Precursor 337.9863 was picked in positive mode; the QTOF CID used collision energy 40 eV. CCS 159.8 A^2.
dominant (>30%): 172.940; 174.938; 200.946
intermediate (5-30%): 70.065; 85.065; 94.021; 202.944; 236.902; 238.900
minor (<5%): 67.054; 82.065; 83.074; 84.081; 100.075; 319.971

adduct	[M+H]+
neutral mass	336.9784
formula	C11H13BrFNO3S
fragments	236.902 C6H3BrFO2S+, 172.940 C6H3BrF+, 70.065 C4H8N+
smiles	O=S(=O)(c1ccc(F)c(Br)c1)N1CCCC1CO
